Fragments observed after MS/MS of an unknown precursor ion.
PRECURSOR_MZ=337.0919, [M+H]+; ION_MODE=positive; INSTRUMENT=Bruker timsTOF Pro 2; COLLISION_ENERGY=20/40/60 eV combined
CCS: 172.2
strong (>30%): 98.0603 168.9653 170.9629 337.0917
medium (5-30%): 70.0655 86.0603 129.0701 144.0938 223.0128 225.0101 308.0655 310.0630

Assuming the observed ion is [M+H]+, M is 337.0919 - 1.0073 = 336.0846 Da.
The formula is C16H21BrN2O (+2.7 ppm, RDBE 7).
With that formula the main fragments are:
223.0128 C11H12Br+, loss of C5H10N2O
168.9653 C7H6Br+, loss of C9H16N2O
144.0938 C11H12+, loss of C5H10BrN2O
129.0701 C10H9+, loss of C6H13BrN2O
98.0603 C5H8NO+, loss of C11H14BrN
86.0603 C4H8NO+, loss of C12H14BrN
70.0655 C4H8N+, loss of C12H14BrNO; pyrrolinium (proline/pyrrolidine immonium)
We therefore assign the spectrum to O=C(NCC1(c2ccc(Br)cc2)CCC1)C1CCNC1, a compound of formula C16H21BrN2O.
